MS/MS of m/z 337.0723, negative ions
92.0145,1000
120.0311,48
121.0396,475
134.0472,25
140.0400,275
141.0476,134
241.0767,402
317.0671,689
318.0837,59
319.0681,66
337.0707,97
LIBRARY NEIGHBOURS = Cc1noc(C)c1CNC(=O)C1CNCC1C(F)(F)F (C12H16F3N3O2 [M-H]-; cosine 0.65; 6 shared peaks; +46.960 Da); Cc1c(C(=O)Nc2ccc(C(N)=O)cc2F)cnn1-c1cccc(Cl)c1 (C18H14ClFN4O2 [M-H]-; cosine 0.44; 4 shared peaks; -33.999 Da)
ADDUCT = [M-H]-
NEUTRAL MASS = 338.0809
FORMULA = C14H15ClF4N2O
FRAGMENTS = 317.0671 C14H13ClF3N2O-; 140.0400 C8H9Cl-; 92.0145 C5H2NO-
NEUTRAL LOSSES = FH (hydrogen fluoride) to 317.0671
GROUPS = amide; secondary amine; benzene ring; pyrrolidine; trifluoromethyl; aryl fluoride; aryl chloride
SMILES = O=C(NCCc1ccc(F)cc1Cl)C1CNCC1C(F)(F)F
INSTRUMENT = Bruker timsTOF Pro 2
COLLISION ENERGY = stepped 20/40/60 eV
CCS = 169.7
